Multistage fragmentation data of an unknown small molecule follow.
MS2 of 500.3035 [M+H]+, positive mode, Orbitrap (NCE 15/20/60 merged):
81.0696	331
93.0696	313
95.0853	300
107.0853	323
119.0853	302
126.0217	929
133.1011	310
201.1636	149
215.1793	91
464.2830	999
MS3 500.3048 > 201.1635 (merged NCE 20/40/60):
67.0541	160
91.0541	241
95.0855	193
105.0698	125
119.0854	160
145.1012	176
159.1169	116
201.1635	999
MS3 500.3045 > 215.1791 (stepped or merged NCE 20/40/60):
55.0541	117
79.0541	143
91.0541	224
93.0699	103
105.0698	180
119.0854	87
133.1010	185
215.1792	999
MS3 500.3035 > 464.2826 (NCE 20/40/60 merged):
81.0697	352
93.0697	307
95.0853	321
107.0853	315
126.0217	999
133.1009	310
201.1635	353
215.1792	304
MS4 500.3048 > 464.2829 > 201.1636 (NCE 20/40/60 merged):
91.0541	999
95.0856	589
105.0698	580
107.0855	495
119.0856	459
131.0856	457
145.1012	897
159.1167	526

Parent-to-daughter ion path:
C26H46NO6S+ -(C11H25NO6S)-> C15H21+
C26H46NO6S+ -(C10H23NO6S)-> C16H23+
C26H46NO6S+ -(H4O2)-> C26H42NO4S+ -(C11H21NO4S)-> C15H21+
- Provide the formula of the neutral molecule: C26H45NO6S
- Class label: Steroids and steroid derivatives / Bile acids, alcohols and derivatives
- Assign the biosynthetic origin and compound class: Terpenoids; Steroids
- Give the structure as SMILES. CC(CCC(=O)NCCS(=O)(=O)O)C1CCC2C3C(O)CC4CC(O)CCC4(C)C3CCC12C
